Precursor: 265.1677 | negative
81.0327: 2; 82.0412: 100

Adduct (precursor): [M-H]-
Top-ranked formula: C13H22N4O2
MS2 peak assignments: 82.0412 C3H4N3-
Molecular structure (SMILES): CC(C)n1nccc1NC(=O)NC1(C)CCOCC1
Which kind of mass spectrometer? Bruker timsTOF Pro 2
Which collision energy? 60 eV
CCS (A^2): 169.1
